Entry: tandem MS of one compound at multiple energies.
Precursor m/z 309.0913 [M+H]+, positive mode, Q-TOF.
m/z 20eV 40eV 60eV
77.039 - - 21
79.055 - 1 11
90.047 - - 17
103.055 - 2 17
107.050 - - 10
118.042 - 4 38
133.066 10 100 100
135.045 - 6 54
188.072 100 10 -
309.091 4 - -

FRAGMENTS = 188.072 C11H10NO2+, 90.047 C7H6+, 79.055 C6H7+, 77.039 C6H5+
FORMULA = C14H16N2O4S
SMILES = COc1ccc(-c2cnc(CN3CCCS3(=O)=O)o2)cc1
